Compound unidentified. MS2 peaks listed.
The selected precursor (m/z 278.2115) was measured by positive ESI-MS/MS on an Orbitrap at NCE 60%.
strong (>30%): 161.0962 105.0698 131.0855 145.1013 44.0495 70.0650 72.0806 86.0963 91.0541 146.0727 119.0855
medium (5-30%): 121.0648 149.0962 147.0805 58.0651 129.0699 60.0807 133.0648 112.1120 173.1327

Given [M+H]+, one obtains M = 278.2115 - 1.0073 = 277.2042 Da.
For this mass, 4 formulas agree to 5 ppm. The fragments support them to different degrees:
C17H27NO2 +0.2 ppm, 98%
C10H27N7S -2.3 ppm, 33%
C12H28ClN5 +3.2 ppm, 35%
C14H28FNO3 -4.0 ppm, 33%
Since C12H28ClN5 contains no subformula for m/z 173.1327, and C17H27NO2 yields C13H17+, the latter is preferred.
C17H27NO2 explains the most fragment signal, so it is taken as the formula (+0.2 ppm, 5 rings plus double bonds).
Fragment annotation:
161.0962 C11H13O+, loss of C6H15NO
145.1013 C11H13+, loss of C6H15NO2
131.0855 C10H11+, loss of C7H17NO2
105.0698 C8H9+, loss of C9H19NO2
72.0806 C4H10N+, loss of C13H18O2
70.0650 C4H8N+, loss of C13H20O2
44.0495 C2H6N+, loss of C15H22O2
Fragments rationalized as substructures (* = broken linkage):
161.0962 *COc1ccc(C)c2c1CCC2
131.0855 *c1ccc(C)c2c1CCC2
Answer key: Zenidolol (C17H27NO2); SMILES Cc1ccc(OCC(O)C(C)NC(C)C)c2c1CCC2
